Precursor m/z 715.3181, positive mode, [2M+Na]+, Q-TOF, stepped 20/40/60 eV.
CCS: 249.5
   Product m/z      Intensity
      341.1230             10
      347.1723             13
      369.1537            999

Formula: C17H22N4O4
Precursor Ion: C34H44N8NaO8+
Fragments: 369.1537 C17H22N4NaO4+
